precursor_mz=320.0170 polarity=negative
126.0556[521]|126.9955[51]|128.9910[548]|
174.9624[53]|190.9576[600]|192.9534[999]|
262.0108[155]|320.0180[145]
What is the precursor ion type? [M-H]-. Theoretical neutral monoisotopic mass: 321.0238. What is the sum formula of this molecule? C12H13ClFNO4S. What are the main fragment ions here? 262.0108 C10H10ClFNO2S-, 192.9534 C6H3ClFO2S-, 174.9624 C6H4ClO2S-, 128.9910 C6H3ClF-, 126.0556 C6H8NO2-. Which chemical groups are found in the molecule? carboxylic acid; sulfonamide; benzene ring; aryl fluoride; aryl chloride. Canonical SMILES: OC(=O)CN(CC1CC1)S(=O)(=O)c1cccc(Cl)c1F. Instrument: Bruker timsTOF Pro 2. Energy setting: 20 eV. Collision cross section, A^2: 166.7.
